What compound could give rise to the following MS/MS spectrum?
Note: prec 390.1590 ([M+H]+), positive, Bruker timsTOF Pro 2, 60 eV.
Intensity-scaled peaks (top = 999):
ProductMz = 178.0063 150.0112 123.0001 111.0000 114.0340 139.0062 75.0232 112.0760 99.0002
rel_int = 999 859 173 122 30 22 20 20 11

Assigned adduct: [M+H]+. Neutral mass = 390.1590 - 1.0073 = 389.1517 Da.
The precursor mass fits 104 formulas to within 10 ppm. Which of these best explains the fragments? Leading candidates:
C18H23N5O3S -1.1 ppm, 100%
C15H21F2N5O5 +1.7 ppm, 100%
C20H24ClN3O3 +2.8 ppm, 100%
Both C20H24ClN3O3 and C18H23N5O3S annotate the same product ions, yet the formula is C20H24ClN3O3 (+2.8 ppm, RDBE 10).
Explaining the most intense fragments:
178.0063 C9H5ClNO+, loss of C11H20N2O2
150.0112 C8H5ClN+, loss of C12H20N2O3
111.0000 C6H4Cl+, loss of C14H21N3O3
Substructures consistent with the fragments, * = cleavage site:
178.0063 *c1onc(-c2ccccc2Cl)c1*
111.0000 *c1ccccc1Cl
The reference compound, CCCNC(=O)C1CCN(C(=O)c2c(-c3ccccc3Cl)noc2C)CC1, has the formula C20H24ClN3O3.
